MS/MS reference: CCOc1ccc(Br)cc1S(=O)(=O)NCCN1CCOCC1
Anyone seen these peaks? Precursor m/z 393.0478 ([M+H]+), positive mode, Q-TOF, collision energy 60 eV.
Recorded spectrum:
5–30 %: 84.081 [C5H10N+] / 91.054 [C7H7+] / 111.998 / 119.049 [C8H7O+] / 120.057 [C8H8O+] / 137.007 [C7H5OS+] / 138.013 [C7H6OS+] / 218.911 [C6H4BrO2S+]
> 30 %: 70.065 [C4H8N+] / 100.076 [C5H10NO+] / 114.092 [C6H12NO+] / 142.949 [C5H4Br+] / 190.916 [C5H4BrOS+]
CCS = 180.2
